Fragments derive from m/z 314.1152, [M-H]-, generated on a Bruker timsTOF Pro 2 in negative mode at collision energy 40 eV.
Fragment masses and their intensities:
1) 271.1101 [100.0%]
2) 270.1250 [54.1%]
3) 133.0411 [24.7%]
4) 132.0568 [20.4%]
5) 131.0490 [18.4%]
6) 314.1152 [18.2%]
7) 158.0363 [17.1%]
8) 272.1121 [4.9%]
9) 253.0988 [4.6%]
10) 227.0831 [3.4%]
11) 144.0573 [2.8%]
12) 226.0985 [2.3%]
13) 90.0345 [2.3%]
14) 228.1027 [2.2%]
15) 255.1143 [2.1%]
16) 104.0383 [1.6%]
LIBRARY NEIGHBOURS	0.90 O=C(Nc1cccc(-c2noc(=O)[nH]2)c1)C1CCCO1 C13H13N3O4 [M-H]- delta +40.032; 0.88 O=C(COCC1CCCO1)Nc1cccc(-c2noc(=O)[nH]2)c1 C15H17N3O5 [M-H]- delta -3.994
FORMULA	C16H17N3O4
FRAGMENTS	271.1101 C15H15N2O3-, 270.1250 C15H16N3O2-, 158.0363 C8H4N3O-, 133.0411 C7H5N2O-, 132.0568 C7H6N3-, 131.0490 C9H7O-
GROUPS	amide; benzene ring
SMILES	C1CC2CC(C)(C(=O)Nc3cccc(-c4noc(=O)[nH]4)c3)C1O2
